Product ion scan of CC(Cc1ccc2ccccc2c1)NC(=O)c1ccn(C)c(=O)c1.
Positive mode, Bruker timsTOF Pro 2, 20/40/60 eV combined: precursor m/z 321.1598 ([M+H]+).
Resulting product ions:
<pre>
80.050/4 <C5H6N+>
108.045/6 <C6H6NO+>
109.053/26 <C6H7NO+>
115.055/5
128.063/5 <C10H8+>
129.070/3 <C10H9+>
136.040/8 <C7H6NO2+>
141.071/69 <C11H9+>
153.067/37 <C7H9N2O2+>
154.074/6
169.102/34 <C13H13+>
321.161/100 <C20H21N2O2+>
</pre>
CCS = 171.6
